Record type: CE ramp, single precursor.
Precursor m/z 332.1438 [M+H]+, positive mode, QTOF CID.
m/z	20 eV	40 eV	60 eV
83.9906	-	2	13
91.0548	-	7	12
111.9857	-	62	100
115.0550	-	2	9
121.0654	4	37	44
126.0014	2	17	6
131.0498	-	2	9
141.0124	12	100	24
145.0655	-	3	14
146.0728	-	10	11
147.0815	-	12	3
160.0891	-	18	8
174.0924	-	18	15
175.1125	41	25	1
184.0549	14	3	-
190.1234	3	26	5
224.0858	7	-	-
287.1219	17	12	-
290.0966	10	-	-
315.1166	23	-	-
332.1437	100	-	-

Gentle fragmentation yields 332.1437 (C17H22N3O2S+) as the main ion, while stronger fragmentation makes 111.9857 (C4H2NOS+) the main ion.
Predicted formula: C17H21N3O2S
In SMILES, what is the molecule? COc1ccc(C2CC(C)N(C(=O)c3csc(CN)n3)C2)cc1
